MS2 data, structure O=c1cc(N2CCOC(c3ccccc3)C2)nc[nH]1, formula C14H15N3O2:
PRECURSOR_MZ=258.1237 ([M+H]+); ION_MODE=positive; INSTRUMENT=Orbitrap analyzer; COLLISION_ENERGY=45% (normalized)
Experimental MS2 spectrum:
mz 44.0493 intens 9 [C2H6N+]
mz 45.0446 intens 68
mz 68.0128 intens 12
mz 71.0601 intens 12
mz 72.0440 intens 10 [C3H6NO+]
mz 94.0284 intens 64
mz 110.0709 intens 21 [C5H8N3+]
mz 111.0549 intens 13
mz 121.0393 intens 14 [C6H5N2O+]
mz 138.0659 intens 51 [C6H8N3O+]
mz 180.0766 intens 11 [C8H10N3O2+]
mz 258.1238 intens 100 [C14H16N3O2+]
